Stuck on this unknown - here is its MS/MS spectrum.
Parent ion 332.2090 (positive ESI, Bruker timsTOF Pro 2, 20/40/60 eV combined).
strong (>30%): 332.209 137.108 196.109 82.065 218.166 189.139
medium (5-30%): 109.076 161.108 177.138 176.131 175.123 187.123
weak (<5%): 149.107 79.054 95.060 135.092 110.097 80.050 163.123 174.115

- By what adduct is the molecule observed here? [M+H]+
- What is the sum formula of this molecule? C17H25N5O2
- Functional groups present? methoxy; tertiary amine; pyrrolidine; imidazole
- Deduced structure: C(OC)c1nc(CN2CCCC2c2nc3c(n2C)CCCC3)no1
